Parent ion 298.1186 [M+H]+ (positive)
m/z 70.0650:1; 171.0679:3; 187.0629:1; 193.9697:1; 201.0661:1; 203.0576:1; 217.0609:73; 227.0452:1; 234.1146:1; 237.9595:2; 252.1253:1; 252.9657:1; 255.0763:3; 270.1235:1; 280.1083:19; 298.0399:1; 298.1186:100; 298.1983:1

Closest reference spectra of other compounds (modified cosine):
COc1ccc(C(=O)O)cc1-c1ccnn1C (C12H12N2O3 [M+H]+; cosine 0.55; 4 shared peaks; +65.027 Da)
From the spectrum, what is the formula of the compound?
C16H15N3O3
Major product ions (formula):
280.1083 C16H14N3O2+, 255.0763 C14H11N2O3+
Can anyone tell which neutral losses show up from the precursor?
H2O (water) to 280.1083
What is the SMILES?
c1cc(-c2cc(C(=O)C=CN(C)C)ccn2)ccc1[N+](=O)[O-]
Instrument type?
Orbitrap ID-X
Which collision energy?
20% (normalized)
